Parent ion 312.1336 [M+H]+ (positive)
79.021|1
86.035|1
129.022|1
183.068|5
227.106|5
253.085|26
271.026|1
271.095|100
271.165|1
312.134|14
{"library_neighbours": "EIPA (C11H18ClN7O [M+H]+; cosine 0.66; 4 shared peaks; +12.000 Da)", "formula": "C12H18ClN7O", "fragments": "271.095 C9H14ClN7O+, 253.085 C11H14ClN4O+, 227.106 C10H16ClN4+", "name": "n,n-hexamethyleneamiloride", "smiles": "NC(N)=NC(=O)c1nc(Cl)c(N2CCCCCC2)nc1N", "instrument": "Orbitrap ID-X", "collision_energy": "NCE 30%"}
